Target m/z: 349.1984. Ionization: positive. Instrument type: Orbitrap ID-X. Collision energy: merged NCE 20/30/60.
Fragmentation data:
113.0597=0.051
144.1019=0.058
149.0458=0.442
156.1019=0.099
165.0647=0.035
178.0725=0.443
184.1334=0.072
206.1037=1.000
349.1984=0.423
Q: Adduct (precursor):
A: [M+H]+
Q: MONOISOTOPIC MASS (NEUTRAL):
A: 348.1910
Q: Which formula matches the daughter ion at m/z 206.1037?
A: C9H12N5O+
Q: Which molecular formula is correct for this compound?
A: C16H24N6O3
Q: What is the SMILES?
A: COC(=O)C1CCN(CCCNc2nc3c(cnn3C)c(=O)[nH]2)CC1
